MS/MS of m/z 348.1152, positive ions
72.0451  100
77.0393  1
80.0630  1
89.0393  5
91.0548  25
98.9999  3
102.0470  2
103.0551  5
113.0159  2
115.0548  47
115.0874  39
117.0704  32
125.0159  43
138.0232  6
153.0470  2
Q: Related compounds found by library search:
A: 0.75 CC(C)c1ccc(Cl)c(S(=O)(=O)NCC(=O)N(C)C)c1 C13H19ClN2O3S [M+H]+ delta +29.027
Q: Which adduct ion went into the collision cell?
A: [M+H]+
Q: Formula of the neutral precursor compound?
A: C14H22ClN3O3S
Q: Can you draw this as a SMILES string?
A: C(C)(C)c1ccc(Cl)c(S(=O)(=O)NCCNC(=O)N(C)C)c1
Q: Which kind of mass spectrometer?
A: Bruker timsTOF Pro 2
Q: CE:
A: 60 eV
Q: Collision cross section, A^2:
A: 181.8
